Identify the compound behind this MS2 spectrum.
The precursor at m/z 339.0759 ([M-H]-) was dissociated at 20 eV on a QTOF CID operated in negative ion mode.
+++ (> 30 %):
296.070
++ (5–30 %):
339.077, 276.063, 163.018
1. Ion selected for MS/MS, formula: C16H11F4N2O2-
2. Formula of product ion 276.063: C15H9F3NO-
3. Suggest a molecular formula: C16H12F4N2O2
4. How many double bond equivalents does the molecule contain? 10
5. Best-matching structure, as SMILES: NC(=O)C(NC(=O)c1ccc(F)c(C(F)(F)F)c1)c1ccccc1
